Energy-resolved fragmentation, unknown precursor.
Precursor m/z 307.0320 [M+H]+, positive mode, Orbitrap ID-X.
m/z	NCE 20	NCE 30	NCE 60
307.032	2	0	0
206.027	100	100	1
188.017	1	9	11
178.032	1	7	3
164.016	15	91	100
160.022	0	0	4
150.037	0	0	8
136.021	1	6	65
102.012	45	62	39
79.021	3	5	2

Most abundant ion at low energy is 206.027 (C10H8NO2S+); at high energy it is 164.016 (C8H6NOS+).
formula: C12H10N4O2S2
smiles: O=C(CC1Sc2ccccc2NC1=O)Nc1nncs1
